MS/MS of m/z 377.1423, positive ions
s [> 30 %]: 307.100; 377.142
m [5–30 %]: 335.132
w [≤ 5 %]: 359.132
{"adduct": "[M+H]+", "formula": "C18H18F2N4O3", "fragments": "359.132 C18H17F2N4O2+; 335.132 C16H17F2N4O2+; 307.100 C14H13F2N4O2+", "smiles": "CC(=O)Nc1cc(NC(=O)c2ccnc(NC(=O)C(C)C)c2)c(F)cc1F", "name": "N-(5-acetamido-2,4-difluorophenyl)-2-(2-methylpropanamido)pyridine-4-carboxamide", "instrument": "Bruker timsTOF Pro 2", "collision_energy": "20 eV", "ccs": "181.4"}
